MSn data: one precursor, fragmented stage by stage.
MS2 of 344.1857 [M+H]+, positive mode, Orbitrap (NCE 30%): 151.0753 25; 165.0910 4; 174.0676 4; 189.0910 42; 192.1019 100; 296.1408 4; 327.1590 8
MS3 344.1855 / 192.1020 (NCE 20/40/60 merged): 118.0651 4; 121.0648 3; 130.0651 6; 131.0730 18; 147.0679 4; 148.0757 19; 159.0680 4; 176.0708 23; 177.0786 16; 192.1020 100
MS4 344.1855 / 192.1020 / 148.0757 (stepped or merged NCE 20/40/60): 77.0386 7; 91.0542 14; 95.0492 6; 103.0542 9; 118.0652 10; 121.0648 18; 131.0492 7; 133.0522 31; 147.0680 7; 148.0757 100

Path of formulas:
C20H26NO4+, minus C9H12O2 gives C11H14NO2+, minus C2H4O gives C9H10NO+
Question: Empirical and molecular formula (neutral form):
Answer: C20H25NO4
Question: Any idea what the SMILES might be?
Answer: COc1ccc(CC2NCCc3cc(OC)c(OC)cc32)cc1OC
Question: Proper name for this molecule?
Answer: Tetrahydropapaverine
